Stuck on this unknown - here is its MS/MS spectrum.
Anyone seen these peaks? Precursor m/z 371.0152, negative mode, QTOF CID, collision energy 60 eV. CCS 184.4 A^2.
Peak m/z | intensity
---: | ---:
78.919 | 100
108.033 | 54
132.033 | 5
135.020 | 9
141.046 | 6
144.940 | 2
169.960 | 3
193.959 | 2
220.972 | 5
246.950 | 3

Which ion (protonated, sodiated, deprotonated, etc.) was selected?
[M-H]-
Molecular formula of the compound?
C16H13BrN4O2
Suggested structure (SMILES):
COc1ncccc1NC(=O)c1cnn(-c2cccc(Br)c2)c1
So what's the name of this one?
1-(3-bromophenyl)-N-(2-methoxypyridin-3-yl)-1H-pyrazole-4-carboxamide
